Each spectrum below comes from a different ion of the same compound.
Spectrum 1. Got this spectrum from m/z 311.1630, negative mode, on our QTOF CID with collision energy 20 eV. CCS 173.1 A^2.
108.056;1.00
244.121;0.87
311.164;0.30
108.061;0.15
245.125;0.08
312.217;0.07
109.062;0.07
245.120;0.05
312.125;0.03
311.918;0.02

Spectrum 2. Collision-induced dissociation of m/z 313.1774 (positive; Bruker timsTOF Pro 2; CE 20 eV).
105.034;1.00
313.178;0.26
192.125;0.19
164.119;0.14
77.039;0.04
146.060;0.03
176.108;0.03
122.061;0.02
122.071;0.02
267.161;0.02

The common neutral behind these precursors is 312.1703 from 311.1630 as [M-H]-, 312.1701 from 313.1774 as [M+H]+.
{"formula": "C16H20N6O", "fragments": "from the [M+H]+ precursor, 192.125 C9H14N5+, 105.034 C7H5O+, 77.039 C6H5+", "smiles": "CC(C)C(NC(=O)c1ccccc1)c1nnn(CCCC#N)n1"}
